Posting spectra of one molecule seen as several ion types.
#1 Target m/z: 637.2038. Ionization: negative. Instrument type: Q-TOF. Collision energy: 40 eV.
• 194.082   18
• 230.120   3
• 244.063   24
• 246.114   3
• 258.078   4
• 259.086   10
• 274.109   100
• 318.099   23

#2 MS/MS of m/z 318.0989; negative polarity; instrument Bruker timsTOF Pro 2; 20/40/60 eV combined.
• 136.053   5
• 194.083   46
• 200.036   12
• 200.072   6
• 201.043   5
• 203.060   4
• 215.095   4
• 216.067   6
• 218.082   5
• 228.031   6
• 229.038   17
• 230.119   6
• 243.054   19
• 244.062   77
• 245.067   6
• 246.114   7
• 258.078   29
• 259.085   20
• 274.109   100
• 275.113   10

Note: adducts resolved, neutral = 319.1055 from 637.2038 as [2M-H]-, 319.1062 from 318.0989 as [M-H]-.
Which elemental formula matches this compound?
C16H17NO6
Annotated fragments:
from the [M-H]- precursor, 274.109 C15H16NO4-; 259.085 C14H13NO4-; 258.078 C14H12NO4-; 244.062 C13H10NO4-; 194.083 C10H12NO3-
Please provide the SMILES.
COc1cc(C(=O)NCc2ccc(C(=O)O)o2)cc(OC)c1C
